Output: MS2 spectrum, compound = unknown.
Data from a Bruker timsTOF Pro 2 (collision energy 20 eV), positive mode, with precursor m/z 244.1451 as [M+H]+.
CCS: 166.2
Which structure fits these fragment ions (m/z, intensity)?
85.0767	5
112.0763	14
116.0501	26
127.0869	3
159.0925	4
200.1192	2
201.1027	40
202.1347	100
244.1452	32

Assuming [M+H]+, subtracting the adduct gives 244.1451 - 1.0073 = 243.1378 Da for the neutral.
Note: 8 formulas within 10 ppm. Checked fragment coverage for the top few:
C11H18FN3O2 -2.0 ppm, 64%
C14H17N3O +2.7 ppm, 100%
C7H14FN9 +9.1 ppm, 91%
Record: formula C14H17N3O; mass accuracy +2.7 ppm; RDBE 8; chosen by fragment support.
Working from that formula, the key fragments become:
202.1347 C12H16N3+, loss of ketene (C2H2O)
201.1027 C12H13N2O+, loss of C2H5N
159.0925 C10H11N2+, loss of C4H7NO
116.0501 C8H6N+, loss of C6H12N2O
112.0763 C6H10NO+, loss of C8H8N2
85.0767 C4H9N2+, loss of C10H9NO
Which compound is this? 3-[(4-acetylpiperazin-1-yl)methyl]benzonitrile, C14H17N3O, SMILES CC(=O)N1CCN(Cc2cccc(C#N)c2)CC1.
